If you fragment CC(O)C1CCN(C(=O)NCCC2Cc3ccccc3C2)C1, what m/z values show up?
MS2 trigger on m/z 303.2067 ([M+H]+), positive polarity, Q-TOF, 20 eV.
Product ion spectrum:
Big peaks (30-100%): 98.097 [C6H12N+]; 116.108 [C6H14NO+]; 303.208 [C18H27N2O2+] | Mid-size peaks (5-30%): 142.087 [C7H12NO2+] | Small peaks (0-5%): 285.197 [C18H25N2O+]
